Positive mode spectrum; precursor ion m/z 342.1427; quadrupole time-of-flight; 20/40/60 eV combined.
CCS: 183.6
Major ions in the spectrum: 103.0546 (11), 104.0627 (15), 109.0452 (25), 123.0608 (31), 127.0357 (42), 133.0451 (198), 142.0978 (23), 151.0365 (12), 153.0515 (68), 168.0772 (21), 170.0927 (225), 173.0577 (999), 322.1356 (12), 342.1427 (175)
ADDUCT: [M+H]+
FORMULA: C16H18F3N3O2
SMILES: Cc1cc(C(F)(F)F)ccc1CN1CCN2C(=O)C(=O)NCC2C1
